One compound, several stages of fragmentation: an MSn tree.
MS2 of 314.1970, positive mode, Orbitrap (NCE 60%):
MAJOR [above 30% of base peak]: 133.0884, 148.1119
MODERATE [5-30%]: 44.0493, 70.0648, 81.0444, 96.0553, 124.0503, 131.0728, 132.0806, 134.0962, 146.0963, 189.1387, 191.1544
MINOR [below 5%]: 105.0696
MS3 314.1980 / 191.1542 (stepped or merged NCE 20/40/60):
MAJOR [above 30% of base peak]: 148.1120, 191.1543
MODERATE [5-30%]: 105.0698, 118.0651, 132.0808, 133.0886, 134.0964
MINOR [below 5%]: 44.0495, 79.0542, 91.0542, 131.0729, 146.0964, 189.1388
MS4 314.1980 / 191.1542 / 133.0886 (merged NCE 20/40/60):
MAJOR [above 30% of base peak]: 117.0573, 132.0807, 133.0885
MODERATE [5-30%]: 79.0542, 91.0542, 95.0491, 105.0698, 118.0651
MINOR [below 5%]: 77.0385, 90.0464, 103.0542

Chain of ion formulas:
C17H24N5O+, minus C5H5N3O gives C12H19N2+, minus C3H8N gives C9H11N+
Adduct: [M+H]+
Formula: C17H23N5O
Smiles: Cc1cccc(N2CCN(C(=O)Nc3cnn(C)c3)CC2)c1C
